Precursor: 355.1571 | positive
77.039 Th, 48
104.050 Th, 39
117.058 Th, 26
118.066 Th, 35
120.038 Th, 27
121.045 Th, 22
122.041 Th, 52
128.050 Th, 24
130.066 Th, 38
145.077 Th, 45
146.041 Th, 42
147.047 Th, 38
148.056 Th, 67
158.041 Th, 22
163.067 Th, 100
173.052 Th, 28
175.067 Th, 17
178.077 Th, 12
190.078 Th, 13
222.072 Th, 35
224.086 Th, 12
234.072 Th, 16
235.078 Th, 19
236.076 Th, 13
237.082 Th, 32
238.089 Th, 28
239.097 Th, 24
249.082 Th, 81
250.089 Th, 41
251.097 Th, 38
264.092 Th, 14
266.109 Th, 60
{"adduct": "[M+H]+", "formula": "C19H19FN4O2", "fragments": "266.109 C16H13FN3+, 249.082 C16H10FN2+, 163.067 C9H8FN2+, 146.041 C9H5FN+, 77.039 C6H5+", "smiles": "c1ccccc1-n1cc(CNC(=O)NOCC)c(-c2ccc(F)cc2)n1", "instrument": "Bruker timsTOF Pro 2", "collision_energy": "60 eV", "ccs": "189.4"}
